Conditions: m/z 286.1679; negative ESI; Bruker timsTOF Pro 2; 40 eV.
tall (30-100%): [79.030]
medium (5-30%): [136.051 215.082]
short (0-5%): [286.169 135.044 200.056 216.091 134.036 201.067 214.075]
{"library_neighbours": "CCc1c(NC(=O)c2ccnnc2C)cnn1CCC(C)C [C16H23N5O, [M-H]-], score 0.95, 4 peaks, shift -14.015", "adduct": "[M-H]-", "neutral_mass": "287.1746", "formula": "C15H21N5O", "fragments": "215.082 C10H9N5O-, 136.051 C6H6N3O-, 79.030 C4H3N2-", "smiles": "CCc1c(NC(=O)c2ccnnc2)cnn1CCC(C)C"}
